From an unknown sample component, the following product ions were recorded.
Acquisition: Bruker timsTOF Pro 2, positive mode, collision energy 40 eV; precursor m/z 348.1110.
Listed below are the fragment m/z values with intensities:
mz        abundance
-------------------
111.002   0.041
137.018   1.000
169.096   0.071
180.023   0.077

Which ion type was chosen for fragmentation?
[M+H]+
What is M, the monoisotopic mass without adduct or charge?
347.1028
Calculated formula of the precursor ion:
C13H17F3N5OS+
Formula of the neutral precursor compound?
C13H16F3N5OS
Top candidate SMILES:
O=C(NCc1cn2ccsc2n1)N1CCN(CC(F)(F)F)CC1
Compound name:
N-({imidazo[2,1-b][1,3]thiazol-6-yl}methyl)-4-(2,2,2-trifluoroethyl)piperazine-1-carboxamide
